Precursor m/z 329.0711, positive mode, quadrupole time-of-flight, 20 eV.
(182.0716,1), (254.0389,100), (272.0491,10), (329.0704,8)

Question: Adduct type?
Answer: [M+H]+
Question: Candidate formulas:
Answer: C10H15F3N4OS2 (-0.3 ppm), C15H9F5N2O (+1.0 ppm), C15H12N4O3S (+2.5 ppm), C13H14F5O2P (-4.1 ppm); 95 CHNOPSFCl formulas within 10 ppm
Question: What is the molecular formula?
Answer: C15H12N4O3S
Question: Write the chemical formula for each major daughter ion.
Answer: 272.0491 C13H10N3O2S+, 254.0389 C13H8N3OS+
Question: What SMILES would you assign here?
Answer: s1cc(C(=O)OCC(N)=O)nc1-c1cnn(-c2ccccc2)c1
